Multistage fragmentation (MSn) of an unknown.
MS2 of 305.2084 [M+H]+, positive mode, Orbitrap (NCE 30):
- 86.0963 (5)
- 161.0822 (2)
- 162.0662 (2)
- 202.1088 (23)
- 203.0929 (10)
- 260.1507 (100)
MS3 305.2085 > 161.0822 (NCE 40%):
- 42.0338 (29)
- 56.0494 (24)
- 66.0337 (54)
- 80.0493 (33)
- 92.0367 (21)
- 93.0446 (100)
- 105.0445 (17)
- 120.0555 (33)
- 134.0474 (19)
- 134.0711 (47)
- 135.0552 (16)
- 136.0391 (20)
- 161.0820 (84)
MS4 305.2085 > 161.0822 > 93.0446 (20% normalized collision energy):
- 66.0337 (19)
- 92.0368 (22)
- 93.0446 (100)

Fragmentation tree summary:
C15H25N6O+ -(C7H16N2O)-> C8H9N4+ -(C3H4N2)-> C5H5N2+
1. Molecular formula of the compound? C15H24N6O
2. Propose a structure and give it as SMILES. Cc1nn(C)c(-n2ccnc2C)c1C(=O)NC(C)CN(C)C
